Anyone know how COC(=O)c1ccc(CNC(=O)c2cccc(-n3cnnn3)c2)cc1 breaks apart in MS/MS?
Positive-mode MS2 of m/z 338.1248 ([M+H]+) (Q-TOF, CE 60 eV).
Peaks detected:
77.0396	27	C6H5+
89.0385	16	C7H5+
90.0343	87	C6H4N+
90.0467	30	C7H6+
91.0544	31	C7H7+
92.0498	9	C6H6N+
117.0454	73
118.0417	14
119.0608	24
121.0652	100	C8H9O+
145.0398	14
149.0603	8	C9H9O2+
Collision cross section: 171.9
